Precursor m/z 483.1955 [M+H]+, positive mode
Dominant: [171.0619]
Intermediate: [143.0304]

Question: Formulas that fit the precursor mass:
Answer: C24H24F2N6O3 (+0.9 ppm), C21H25F3N6O4 (-1.5 ppm), C21H37Cl2N2O4P (+3.0 ppm), C18H25F2N10O2P (+3.0 ppm), C18H26F4N6O5 (-3.9 ppm); 157 CHNOPSFCl formulas within 5 ppm
Question: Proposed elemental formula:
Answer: C24H24F2N6O3
Question: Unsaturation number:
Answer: 15
Question: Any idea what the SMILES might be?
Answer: CCOc1cc(F)c(Cn2nc(-c3ncc(OC)c(Nc4ccncc4)n3)c(C)c2OC)c(F)c1
Question: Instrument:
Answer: Orbitrap ID-X
Question: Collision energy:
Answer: NCE 30%
